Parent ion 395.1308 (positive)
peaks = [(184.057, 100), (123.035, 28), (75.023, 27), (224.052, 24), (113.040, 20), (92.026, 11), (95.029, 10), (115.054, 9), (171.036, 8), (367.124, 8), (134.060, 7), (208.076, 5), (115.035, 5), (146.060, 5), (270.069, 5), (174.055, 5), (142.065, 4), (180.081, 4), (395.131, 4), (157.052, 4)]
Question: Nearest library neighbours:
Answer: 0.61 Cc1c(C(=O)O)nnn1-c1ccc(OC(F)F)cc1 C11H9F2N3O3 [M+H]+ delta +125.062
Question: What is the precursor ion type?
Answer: [M+H]+
Question: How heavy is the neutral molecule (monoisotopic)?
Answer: 394.1241
Question: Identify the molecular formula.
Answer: C21H16F2N4O2
Question: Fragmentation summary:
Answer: 115.035 C6H5F2+, 95.029 C6H4F+, 75.023 C6H3+
Question: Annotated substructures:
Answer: amide, benzene ring
Question: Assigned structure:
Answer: c1cc(OC(F)F)ccc1-n1nnc(C(=O)Nc2cccc3ccccc23)c1C
Question: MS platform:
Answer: Orbitrap ID-X, MSn scans merged into one pseudo-MS2
Question: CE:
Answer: merged NCE 20/30/40/60
